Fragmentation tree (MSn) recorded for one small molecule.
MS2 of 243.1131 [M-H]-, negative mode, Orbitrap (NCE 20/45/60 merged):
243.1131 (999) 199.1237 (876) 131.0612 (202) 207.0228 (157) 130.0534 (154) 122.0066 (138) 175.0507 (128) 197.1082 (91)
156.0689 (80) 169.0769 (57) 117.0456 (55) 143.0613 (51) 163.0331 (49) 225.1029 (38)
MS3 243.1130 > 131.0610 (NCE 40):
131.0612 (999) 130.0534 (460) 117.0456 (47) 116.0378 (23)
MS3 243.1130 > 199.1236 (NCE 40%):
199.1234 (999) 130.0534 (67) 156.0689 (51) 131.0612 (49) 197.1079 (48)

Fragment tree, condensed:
C14H15N2O2- -(C6H8O2)-> C8H7N2-
C14H15N2O2- -(CO2)-> C13H15N2-
Give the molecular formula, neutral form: C14H16N2O2. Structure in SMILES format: O=C(O)C1CCCCC1c1nc2ccccc2[nH]1.
